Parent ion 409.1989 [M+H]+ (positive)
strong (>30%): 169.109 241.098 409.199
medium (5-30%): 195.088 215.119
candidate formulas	C21H24N6O3 (+1.6 ppm), C11H30F2N8O2S2 (+3.7 ppm), C13H29ClN10OS (-4.6 ppm), C18H33F5S2 (-6.8 ppm), C16H32F3O6P (+6.8 ppm); 113 CHNOPSFCl formulas within 10 ppm
formula	C21H24N6O3
smiles	Cc1ccc(Oc2ccc(NC(=O)N3CCC(c4nc(=O)[nH][nH]4)CC3)cn2)cc1C
instrument	Bruker timsTOF Pro 2
collision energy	20 eV
ccs	198.4
